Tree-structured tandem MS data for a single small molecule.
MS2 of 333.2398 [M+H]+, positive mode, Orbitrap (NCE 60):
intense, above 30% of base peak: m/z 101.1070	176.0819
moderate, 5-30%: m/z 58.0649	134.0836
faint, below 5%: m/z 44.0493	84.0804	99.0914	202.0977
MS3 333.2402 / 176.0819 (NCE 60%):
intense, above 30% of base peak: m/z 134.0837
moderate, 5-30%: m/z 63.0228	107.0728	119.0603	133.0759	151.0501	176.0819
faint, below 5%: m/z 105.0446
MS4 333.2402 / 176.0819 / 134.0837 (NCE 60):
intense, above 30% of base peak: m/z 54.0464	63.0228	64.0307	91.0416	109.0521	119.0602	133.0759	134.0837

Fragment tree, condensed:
C17H29N6O+, minus C8H19N3 gives C9H10N3O+, minus CNO gives C8H10N2+
Question: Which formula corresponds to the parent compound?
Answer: C17H28N6O
Question: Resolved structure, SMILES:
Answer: CN1CCN(C(=O)NCc2ccnc(N3CCN(C)CC3)c2)CC1
